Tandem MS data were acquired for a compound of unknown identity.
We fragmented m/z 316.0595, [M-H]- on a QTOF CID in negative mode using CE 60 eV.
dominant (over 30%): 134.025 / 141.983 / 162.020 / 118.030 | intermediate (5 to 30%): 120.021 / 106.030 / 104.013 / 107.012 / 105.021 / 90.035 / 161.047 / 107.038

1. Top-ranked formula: C13H16ClNO6
2. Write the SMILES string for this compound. CCOc1cc(C(=O)NCC(C)(O)C(=O)O)cc(Cl)c1O
